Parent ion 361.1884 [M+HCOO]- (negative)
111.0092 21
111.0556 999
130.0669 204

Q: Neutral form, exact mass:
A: 316.1899
Q: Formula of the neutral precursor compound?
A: C17H24N4O2
Q: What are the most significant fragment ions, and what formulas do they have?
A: 130.0669 C9H8N-; 111.0556 C5H7N2O-
Q: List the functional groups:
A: urea, benzene ring, pyrrolidine
Q: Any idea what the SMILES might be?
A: C1C(NC(=O)NC2CCN(C(=O)NCC)C2)C1c1ccccc1
Q: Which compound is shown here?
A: N-ethyl-3-{[(2-phenylcyclopropyl)carbamoyl]amino}pyrrolidine-1-carboxamide
Q: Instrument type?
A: Bruker timsTOF Pro 2
Q: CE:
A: 40 eV
Q: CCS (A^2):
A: 195.3
